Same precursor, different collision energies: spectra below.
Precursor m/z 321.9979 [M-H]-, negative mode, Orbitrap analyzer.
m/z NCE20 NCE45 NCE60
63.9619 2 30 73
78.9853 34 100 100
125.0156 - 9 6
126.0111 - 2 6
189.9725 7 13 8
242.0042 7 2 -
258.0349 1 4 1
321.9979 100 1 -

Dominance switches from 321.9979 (C11H13ClNO4S2-) to 78.9853 (CH3O2S-) across the collision energy range.
{"formula": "C11H14ClNO4S2", "smiles": "CC1(NS(=O)(=O)c2ccc(Cl)cc2)CCS(=O)(=O)C1", "name": "4-chloro-N-(3-methyl-1,1-dioxothiolan-3-yl)benzenesulfonamide"}
